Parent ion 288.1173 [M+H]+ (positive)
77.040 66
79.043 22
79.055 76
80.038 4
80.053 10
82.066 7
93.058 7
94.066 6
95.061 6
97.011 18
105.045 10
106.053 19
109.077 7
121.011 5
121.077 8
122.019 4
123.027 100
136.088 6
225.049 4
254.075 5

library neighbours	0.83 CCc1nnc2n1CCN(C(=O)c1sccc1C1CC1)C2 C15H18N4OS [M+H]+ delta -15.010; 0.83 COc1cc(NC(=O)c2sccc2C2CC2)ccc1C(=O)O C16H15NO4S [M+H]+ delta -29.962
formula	C15H17N3OS
precursor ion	C15H18N3OS+
fragments	136.088 C7H10N3+; 123.027 C7H7S+; 121.077 C7H9N2+; 109.077 C6H9N2+; 106.053 C6H6N2+; 105.045 C6H5N2+; 97.011 C5H5S+; 79.043 C5H5N+
smiles	CN(C)c1ccc(NC(=O)c2sccc2C2CC2)nc1
name	3-cyclopropyl-N-[5-(dimethylamino)pyridin-2-yl]thiophene-2-carboxamide
instrument	Bruker timsTOF Pro 2
collision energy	60 eV
ccs	166.4
